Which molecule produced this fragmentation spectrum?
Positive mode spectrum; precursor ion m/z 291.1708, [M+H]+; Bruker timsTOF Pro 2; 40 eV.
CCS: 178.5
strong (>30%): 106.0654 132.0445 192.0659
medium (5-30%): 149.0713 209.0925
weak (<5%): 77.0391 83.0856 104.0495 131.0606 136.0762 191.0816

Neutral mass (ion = [M+H]+): 291.1708 - 1.0073 = 290.1635 Da.
For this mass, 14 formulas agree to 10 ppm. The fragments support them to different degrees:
C9H22N8OS -0.7 ppm, 67%
C16H22N2O3 +1.7 ppm, 100%
C14H19FN6 -6.9 ppm, 98%
C9H19FN8O2 +7.0 ppm, 67%
The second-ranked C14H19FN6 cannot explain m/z 191.0816, whereas C16H22N2O3 assigns it as C10H11N2O2+.
Most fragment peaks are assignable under C16H22N2O3, so it is kept (+1.7 ppm, RDBE 7).
Main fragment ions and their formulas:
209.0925 C10H13N2O3+, loss of C6H10
192.0659 C10H10NO3+, loss of C6H13N
149.0713 C8H9N2O+, loss of C8H14O2
132.0445 C8H6NO+, loss of C8H17NO2
106.0654 C7H8N+, loss of C9H15NO3
Assign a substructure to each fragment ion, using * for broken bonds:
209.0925 *NC(=O)c1ccc(NCC(=O)OC)cc1
192.0659 *C(=O)c1ccc(NCC(=O)OC)cc1
149.0713 *CNc1ccc(C(=O)N*)cc1
106.0654 *CNc1ccc(*)cc1
Hit: methyl 2-{[4-(cyclohexylcarbamoyl)phenyl]amino}acetate, C16H22N2O3, COC(=O)CNc1ccc(C(=O)NC2CCCCC2)cc1
